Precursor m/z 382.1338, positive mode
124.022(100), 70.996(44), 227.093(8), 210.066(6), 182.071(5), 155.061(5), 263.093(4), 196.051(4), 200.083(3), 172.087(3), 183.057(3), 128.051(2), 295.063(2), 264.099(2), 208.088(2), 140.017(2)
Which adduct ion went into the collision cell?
[M+H]+
Formulas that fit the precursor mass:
C19H19N5O2S (+1.5 ppm), C15H28Cl2F3NS (-1.7 ppm), C16H17F6N3O (-2.8 ppm), C9H26ClFN7O2PS (-3.6 ppm); 118 CHNOPSFCl formulas within 10 ppm
What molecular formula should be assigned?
C19H19N5O2S
Which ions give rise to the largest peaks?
227.093 C12H11N4O+; 210.066 C12H8N3O+; 196.051 C11H6N3O+; 124.022 C6H6NS+
The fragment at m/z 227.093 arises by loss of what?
C7H9NOS
Propose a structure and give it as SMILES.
c1cccc(-n2ncc3c(=O)n(Cc4csc(C(C)OC)n4)cnc32)c1C
MS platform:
Bruker timsTOF Pro 2
Which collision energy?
60 eV
Collision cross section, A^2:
194.1
